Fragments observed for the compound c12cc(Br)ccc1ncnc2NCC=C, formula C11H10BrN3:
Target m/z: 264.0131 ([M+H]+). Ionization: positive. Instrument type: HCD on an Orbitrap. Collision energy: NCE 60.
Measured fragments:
41.0385 100
58.0650 72
131.0728 55
144.0555 38
158.0839 92
206.9560 42
223.9820 61
237.0027 74
